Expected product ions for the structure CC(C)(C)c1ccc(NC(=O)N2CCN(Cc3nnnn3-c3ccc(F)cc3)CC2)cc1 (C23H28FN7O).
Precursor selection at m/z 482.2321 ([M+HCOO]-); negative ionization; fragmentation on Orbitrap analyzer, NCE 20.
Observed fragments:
Abundant at m/z 436.227 [C23H27FN7O-].
Less abundant at m/z 44.998,135.036,218.109.
